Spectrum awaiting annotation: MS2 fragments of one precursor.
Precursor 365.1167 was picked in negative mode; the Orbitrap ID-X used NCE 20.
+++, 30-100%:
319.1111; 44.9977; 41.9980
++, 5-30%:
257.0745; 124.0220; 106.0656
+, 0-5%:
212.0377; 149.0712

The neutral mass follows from [M+HCOO]- as 365.1167 - 44.9982 = 320.1185 Da.
Q: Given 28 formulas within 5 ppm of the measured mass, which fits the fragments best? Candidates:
C11H21ClN6OS -0.3 ppm, 100%
C14H22F2N2S2 -2.3 ppm, 96%
C16H20N2O3S -3.0 ppm, 100%
C14H14F2N6O -3.8 ppm, 93%
Rather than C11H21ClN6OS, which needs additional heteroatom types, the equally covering C16H20N2O3S is selected (-3.0 ppm, RDBE 8).
Interpretation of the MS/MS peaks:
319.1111 C16H19N2O3S-, loss of formic acid from the adduct (CH2O2)
257.0745 C14H13N2OS-, loss of C3H8O4
124.0220 C6H6NS-, loss of C11H15NO5
106.0656 C7H8N-, loss of C10H13NO5S
41.9980 CNO-, loss of C16H21NO4S; cyanate
Annotation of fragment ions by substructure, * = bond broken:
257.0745 *C(CNC(=O)Nc1ccccc1C)c1cccs1
124.0220 *NCC(*)c1cccs1
106.0656 *Nc1ccccc1C
So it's C(CO)OC(CNC(=O)Nc1ccccc1C)c1cccs1, which fits C16H20N2O3S.
Stereochemical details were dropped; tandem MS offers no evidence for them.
